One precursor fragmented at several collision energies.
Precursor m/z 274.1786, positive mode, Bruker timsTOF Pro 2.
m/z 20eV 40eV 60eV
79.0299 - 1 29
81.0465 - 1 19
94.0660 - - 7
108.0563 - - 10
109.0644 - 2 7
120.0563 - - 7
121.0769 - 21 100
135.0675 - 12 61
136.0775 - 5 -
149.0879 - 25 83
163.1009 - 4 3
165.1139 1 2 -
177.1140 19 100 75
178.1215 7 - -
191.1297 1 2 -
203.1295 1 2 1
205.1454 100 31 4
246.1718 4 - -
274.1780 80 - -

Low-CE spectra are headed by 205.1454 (C11H17N4+); high-CE spectra are headed by 121.0769 (C7H9N2+).
PRECURSOR_TYPE: [M+H]+
Annotate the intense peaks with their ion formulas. 205.1454 C11H17N4+, 177.1140 C9H13N4+, 135.0675 C6H7N4+, 121.0769 C7H9N2+, 108.0563 C5H6N3+, 81.0465 C4H5N2+, 79.0299 C4H3N2+
Formula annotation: C13H19N7
Which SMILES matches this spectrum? c1cn(CCCNc2cc(N3CCCC3)ncn2)nn1
